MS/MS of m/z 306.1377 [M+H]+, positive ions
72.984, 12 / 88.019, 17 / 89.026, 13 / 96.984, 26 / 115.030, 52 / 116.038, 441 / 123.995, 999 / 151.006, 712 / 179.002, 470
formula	C16H20ClN3O
fragments	179.002 C8H4ClN2O+; 151.006 C7H4ClN2+; 116.038 C7H4N2+; 115.030 C7H3N2+
smiles	O=C(NCC1(CCC)CCC1)c1cc2cc(Cl)ccn2n1
instrument	Bruker timsTOF Pro 2
collision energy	60 eV
